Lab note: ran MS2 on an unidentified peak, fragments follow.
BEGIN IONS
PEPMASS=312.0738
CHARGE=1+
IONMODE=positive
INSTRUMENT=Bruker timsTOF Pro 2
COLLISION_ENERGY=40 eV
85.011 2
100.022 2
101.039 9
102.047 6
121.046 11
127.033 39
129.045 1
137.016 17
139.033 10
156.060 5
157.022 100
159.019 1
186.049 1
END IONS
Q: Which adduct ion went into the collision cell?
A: [M+H]+
Q: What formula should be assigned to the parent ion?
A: C14H16ClFN3S+
Q: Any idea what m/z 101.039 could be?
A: C8H5+
Q: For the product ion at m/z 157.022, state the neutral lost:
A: C6H9N3S
Q: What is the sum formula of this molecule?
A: C14H15ClFN3S
Q: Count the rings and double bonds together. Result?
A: 8
Q: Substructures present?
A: secondary amine, benzene ring, aryl fluoride, aryl chloride
Q: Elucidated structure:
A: CC(NCc1nnc(C2CC2)s1)c1c(F)cccc1Cl
Q: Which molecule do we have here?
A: [1-(2-chloro-6-fluorophenyl)ethyl][(5-cyclopropyl-1,3,4-thiadiazol-2-yl)methyl]amine
